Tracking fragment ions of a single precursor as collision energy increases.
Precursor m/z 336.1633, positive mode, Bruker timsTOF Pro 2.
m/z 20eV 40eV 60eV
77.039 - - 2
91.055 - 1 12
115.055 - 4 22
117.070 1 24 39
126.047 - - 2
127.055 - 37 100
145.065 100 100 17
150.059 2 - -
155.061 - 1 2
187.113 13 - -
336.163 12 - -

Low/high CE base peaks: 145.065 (C10H9O+) / 127.055 (C10H7+).
Adduct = [M+H]+
Fragments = 187.113 C13H15O+, 145.065 C10H9O+, 127.055 C10H7+, 117.070 C9H9+, 115.055 C9H7+, 91.055 C7H7+
Formula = C18H25NO3S
Smiles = CC(C)c1ccc(C2CC2C(=O)NCC2CCS(=O)(=O)C2)cc1
